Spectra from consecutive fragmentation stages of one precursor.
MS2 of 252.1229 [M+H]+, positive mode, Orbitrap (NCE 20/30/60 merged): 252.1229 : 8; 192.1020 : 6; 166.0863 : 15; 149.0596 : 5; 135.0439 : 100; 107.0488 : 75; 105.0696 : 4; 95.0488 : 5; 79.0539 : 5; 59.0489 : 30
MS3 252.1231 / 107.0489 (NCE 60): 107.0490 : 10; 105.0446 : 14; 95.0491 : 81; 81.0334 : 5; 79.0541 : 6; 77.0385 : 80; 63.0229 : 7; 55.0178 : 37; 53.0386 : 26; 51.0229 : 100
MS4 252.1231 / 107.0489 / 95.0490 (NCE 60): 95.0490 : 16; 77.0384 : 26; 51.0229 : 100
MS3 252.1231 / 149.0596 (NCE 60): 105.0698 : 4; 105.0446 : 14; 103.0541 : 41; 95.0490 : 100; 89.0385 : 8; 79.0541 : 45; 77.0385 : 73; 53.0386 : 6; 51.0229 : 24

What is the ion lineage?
C13H18NO4+, minus C6H11NO3 gives C7H7O+, minus C gives C6H7O+
C13H18NO4+, minus C4H9NO2 gives C9H9O2+
Neutral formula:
C13H17NO4
Elucidated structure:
COC(C)C(=O)N(C)Cc1ccc(C(=O)O)cc1
